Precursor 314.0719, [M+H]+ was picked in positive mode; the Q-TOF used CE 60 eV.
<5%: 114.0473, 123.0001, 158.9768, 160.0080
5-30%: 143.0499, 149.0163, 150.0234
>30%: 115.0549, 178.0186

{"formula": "C15H17Cl2NO2", "name": "2-(2,3-dichlorophenyl)-N-[(oxolan-3-yl)methyl]cyclopropane-1-carboxamide", "smiles": "C1(c2cccc(Cl)c2Cl)CC1C(=O)NCC1CCOC1"}
